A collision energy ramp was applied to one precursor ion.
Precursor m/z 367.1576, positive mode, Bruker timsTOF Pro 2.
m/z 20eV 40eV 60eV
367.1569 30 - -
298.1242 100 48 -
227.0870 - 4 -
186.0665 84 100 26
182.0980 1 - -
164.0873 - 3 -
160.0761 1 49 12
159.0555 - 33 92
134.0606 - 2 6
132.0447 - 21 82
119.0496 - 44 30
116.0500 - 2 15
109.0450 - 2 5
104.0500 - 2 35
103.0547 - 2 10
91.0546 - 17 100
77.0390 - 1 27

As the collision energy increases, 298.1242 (C18H17FNO2+) gives way to 91.0546 (C7H7+) as the dominant ion.
1. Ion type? [M+H]+
2. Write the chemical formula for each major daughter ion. 298.1242 C18H17FNO2+; 186.0665 C10H8N3O+; 160.0761 C10H10NO+; 132.0447 C8H6NO+; 119.0496 C8H7O+; 116.0500 C8H6N+; 104.0500 C7H6N+; 91.0546 C7H7+
3. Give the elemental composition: C20H19FN4O2
4. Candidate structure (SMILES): C1(c2ccccc2F)CN(C(=O)c2ccccc2Cn2cncn2)CCO1
